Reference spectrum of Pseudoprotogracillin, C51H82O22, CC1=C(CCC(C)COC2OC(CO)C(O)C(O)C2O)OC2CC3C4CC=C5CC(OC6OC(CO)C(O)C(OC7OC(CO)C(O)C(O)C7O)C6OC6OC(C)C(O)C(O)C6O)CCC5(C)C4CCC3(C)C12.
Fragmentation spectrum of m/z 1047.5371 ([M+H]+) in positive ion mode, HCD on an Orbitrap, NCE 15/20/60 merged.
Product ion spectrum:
mz,intensity
71.049,15
85.028,36
91.054,6
105.070,6
127.039,8
129.054,42
145.049,13
147.065,30
157.101,12
169.122,7
181.122,6
229.195,14
253.195,26
255.086,6
271.206,40
273.097,10
309.118,23
397.310,30
415.321,100
577.373,20
